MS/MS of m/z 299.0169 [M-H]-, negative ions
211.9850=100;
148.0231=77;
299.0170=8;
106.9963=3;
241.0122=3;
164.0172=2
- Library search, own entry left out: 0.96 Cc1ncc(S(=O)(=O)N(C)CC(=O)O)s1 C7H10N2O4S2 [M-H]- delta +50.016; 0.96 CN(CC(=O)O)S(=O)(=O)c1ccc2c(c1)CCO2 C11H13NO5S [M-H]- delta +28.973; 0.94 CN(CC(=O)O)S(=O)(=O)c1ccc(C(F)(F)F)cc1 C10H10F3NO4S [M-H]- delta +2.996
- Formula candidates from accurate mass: C11H12N2O4S2 (+1.1 ppm), C12H13O5PS (+6.8 ppm), C10H15Cl2FN2OS (-8.1 ppm), C15H8O7 (-9.4 ppm), C11H13ClN4S2 (-9.5 ppm); 74 CHNOPSFCl formulas within 10 ppm
- Which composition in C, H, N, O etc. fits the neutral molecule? C11H12N2O4S2
- Identify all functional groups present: carboxylic acid; sulfonamide; benzene ring; thiazole
- Exam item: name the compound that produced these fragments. 2-(N-methyl-2-methyl-1,3-benzothiazole-6-sulfonamido)acetic acid
- Propose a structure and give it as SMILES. Cc1nc2ccc(S(=O)(=O)N(C)CC(=O)O)cc2s1
- Which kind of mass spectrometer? Bruker timsTOF Pro 2
- Energy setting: stepped 20/40/60 eV
- CCS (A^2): 167.6
